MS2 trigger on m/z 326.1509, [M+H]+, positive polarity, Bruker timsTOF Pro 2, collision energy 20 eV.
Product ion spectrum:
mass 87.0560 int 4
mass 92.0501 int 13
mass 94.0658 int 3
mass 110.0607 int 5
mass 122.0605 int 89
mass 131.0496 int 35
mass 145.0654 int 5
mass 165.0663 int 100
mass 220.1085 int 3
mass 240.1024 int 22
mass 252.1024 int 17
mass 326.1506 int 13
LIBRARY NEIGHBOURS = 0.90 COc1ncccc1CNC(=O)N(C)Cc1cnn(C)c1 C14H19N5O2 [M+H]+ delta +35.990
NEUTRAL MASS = 325.1426
CANDIDATE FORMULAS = C11H19N9OS (+0.9 ppm), C18H19N3O3 (+3.0 ppm), C10H20F5N3O3 (+3.5 ppm); 37 CHNOPSFCl formulas within 10 ppm
FORMULA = C18H19N3O3
RDBE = 11
SMILES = COc1ncccc1CNC(=O)N(C)Cc1cc2ccccc2o1
